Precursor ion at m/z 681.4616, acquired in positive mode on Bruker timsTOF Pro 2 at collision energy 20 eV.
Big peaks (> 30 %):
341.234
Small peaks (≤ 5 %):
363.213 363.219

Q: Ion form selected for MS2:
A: [2M+H]+
Q: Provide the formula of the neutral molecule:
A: C20H28N4O
Q: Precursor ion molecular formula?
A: C40H57N8O2+
Q: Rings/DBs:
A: 9
